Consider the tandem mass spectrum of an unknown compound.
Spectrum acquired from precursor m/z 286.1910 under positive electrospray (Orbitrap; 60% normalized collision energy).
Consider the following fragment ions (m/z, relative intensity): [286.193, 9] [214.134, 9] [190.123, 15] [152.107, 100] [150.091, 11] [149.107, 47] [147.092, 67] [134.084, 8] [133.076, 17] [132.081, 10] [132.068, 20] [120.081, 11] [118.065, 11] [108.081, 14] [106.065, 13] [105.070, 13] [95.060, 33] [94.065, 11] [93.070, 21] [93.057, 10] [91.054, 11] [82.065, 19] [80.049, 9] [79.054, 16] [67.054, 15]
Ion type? [M+H-H2O]+
What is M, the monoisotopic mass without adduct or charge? 303.1947
Precursor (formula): C17H24N3O+
Assign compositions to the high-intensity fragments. 152.107 C9H14NO+, 149.107 C9H13N2+, 147.092 C9H11N2+, 95.060 C5H7N2+, 93.070 C7H9+
Fragment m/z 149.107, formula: C9H13N2+
Precursor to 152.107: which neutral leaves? C8H10N2
Which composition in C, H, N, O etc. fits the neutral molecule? C17H25N3O2
Double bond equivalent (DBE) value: 7
What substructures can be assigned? alcohol, tertiary amine, pyrrolidine, pyrazole
Best-matching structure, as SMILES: Cn1nccc1C1OCCC1CN1CC2CC3CC2C1C3O
